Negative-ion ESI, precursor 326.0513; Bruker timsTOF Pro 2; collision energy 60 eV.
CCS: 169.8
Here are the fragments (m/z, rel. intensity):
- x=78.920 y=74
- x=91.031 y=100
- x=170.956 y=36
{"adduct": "[M-H]-", "formula": "C13H18BrN3O2", "smiles": "CC1(C)CC(NC(=O)Nc2ccncc2Br)CCO1"}
